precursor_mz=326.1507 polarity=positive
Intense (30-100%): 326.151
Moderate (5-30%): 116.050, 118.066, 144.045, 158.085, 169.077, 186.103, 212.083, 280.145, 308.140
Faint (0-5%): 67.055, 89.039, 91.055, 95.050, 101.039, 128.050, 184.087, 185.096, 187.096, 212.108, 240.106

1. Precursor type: [M+H]+
2. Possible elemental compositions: C18H19N3O3 (+2.4 ppm), C16H21F2N3S (+3.1 ppm), C13H20ClN7O (+5.0 ppm), C16H16FN7 (-5.2 ppm), C23H19NO (-10.0 ppm); 39 CHNOPSFCl formulas within 10 ppm
3. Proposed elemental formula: C18H19N3O3
4. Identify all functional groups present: carboxylic acid, amide, benzene ring, pyrimidine
5. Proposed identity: rac-(1R,3S)-3-{[3-(2-methylpyrimidin-4-yl)phenyl]carbamoyl}cyclopentane-1-carboxylic acid
6. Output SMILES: Cc1nccc(-c2cccc(NC(=O)C3CCC(C(=O)O)C3)c2)n1
7. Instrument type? Bruker timsTOF Pro 2
8. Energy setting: 20/40/60 eV combined
9. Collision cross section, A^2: 185.1
